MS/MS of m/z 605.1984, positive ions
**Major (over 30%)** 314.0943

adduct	[2M+Na]+
formula	C14H17N3O2S
precursor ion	C28H34N6NaO4S2+
instrument	Bruker timsTOF Pro 2
collision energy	20 eV
ccs	243.0
